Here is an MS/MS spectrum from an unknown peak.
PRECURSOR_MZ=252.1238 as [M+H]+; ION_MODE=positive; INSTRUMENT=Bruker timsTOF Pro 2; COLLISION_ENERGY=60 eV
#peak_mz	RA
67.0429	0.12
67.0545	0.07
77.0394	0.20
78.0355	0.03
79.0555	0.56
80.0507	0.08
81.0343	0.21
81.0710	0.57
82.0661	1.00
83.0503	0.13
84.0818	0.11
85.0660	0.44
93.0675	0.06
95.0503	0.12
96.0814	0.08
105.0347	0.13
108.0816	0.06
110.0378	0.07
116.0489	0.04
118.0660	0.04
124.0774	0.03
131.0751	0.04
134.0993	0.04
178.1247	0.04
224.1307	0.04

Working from [M+H]+: M = 252.1238 - 1.0073 = 251.1165 Da.
The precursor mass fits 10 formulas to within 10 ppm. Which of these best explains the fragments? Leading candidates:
C13H17NO4 +3.0 ppm, 99%
C11H14FN5O -6.8 ppm, 96%
C7H18N5O3P +7.2 ppm, 92%
Parsimony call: C13H17NO4 (+3.0 ppm, RDBE 6) beats C11H14FN5O, which covers the fragments equally but needs more heteroatom kinds.
Sub-formulas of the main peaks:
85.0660 C5H9O+, loss of C8H9NO3
82.0661 C5H8N+, loss of C8H10O4
81.0710 C6H9+, loss of C7H9NO4
81.0343 C5H5O+, loss of C8H13NO3
79.0555 C6H7+, loss of C7H11NO4
Substructures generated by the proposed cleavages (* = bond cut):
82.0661 *C1CCN(*)CC1
81.0343 *Cc1ccoc1
Conclusion: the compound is O=C(O)CC1CCN(C(=O)Cc2ccoc2)CC1, formula C13H17NO4.
